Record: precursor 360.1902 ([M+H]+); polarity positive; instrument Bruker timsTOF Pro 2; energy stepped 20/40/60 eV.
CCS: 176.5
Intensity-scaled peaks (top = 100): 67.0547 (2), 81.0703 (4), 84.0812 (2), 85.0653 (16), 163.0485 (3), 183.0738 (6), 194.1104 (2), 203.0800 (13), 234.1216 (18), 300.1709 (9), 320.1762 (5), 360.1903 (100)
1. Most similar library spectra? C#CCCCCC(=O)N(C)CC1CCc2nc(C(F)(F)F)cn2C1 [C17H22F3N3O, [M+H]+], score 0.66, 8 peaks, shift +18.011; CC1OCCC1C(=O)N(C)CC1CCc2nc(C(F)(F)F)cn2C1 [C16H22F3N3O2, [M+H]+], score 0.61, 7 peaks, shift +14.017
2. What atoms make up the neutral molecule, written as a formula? C17H24F3N3O2
3. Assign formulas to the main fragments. 320.1762 C17H23FN3O2+; 300.1709 C17H22N3O2+; 234.1216 C10H15F3N3+; 203.0800 C9H10F3N2+; 163.0485 C6H6F3N2+; 85.0653 C5H9O+; 81.0703 C6H9+
4. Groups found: amide, imidazole, trifluoromethyl
5. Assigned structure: CN(CC1CCc2nc(C(F)(F)F)cn2C1)C(=O)CC1CCCCO1
6. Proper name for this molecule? N-methyl-2-(oxan-2-yl)-N-{[2-(trifluoromethyl)-5H,6H,7H,8H-imidazo[1,2-a]pyridin-6-yl]methyl}acetamide
